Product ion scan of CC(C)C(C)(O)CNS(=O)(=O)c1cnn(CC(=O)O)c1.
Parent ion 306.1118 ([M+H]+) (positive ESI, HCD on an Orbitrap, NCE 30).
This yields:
strong (>30%): 188.9965 [C5H5N2O4S+]
medium (5-30%): 207.0073 218.0234 [C6H8N3O4S+]
weak (<5%): 145.0064 [C4H5N2O2S+] 161.0015 [C4H5N2O3S+] 190.0281 [C5H8N3O3S+] 242.0964 [C10H16N3O2S+]
